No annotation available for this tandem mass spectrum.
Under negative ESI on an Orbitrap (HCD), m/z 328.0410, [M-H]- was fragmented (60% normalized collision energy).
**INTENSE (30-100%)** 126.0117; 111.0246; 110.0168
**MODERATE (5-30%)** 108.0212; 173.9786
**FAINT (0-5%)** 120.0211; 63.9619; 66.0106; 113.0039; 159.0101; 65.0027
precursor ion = C12H11FN3O5S-
fragments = 111.0246 C6H4FO-
formula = C12H12FN3O5S
rdbe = 8
groups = carboxylic acid, sulfonamide, benzene ring, pyrazole, aryl fluoride
smiles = Cn1ccc(NS(=O)(=O)c2ccc(OCC(=O)O)c(F)c2)n1
